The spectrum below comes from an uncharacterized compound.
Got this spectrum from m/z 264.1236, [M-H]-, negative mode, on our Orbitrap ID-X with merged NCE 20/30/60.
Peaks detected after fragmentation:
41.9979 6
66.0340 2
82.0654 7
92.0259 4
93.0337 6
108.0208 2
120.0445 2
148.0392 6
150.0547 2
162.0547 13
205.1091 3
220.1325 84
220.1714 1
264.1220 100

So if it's [M-H]-, the molecule itself is 264.1236 + 1.0073 = 265.1309 Da.
Considering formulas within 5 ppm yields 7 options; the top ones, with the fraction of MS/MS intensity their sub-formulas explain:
C8H20N5O3P +1.9 ppm, 32%
C14H19NO4 -2.0 ppm, 99%
C7H16FN7O3 +3.8 ppm, 37%
Consensus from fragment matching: C14H19NO4 (-2.0 ppm error, RDBE 6).
Assigned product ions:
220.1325 C13H18NO2-, loss of carbon dioxide (CO2)
162.0547 C9H8NO2-, loss of C5H10O2
148.0392 C8H6NO2-, loss of C6H12O2
93.0337 C6H5O-, loss of C8H13NO3
92.0259 C6H4O-, loss of C8H14NO3
82.0654 C5H8N-, loss of C9H10O4
41.9979 CNO-, loss of C13H18O3; cyanate
For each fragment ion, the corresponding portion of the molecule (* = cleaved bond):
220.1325 *C(CC(C)C)NC(=O)c1ccc(OC)cc1
162.0547 *C(*)NC(=O)c1ccc(OC)cc1
148.0392 *NC(=O)c1ccc(OC)cc1
93.0337 *Oc1ccc(*)cc1
Chemical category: Carboxylic acids and derivatives / Amino acids, peptides, and analogues
The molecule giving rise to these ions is COc1ccc(C(=O)NC(CC(C)C)C(=O)O)cc1 (C14H19NO4).
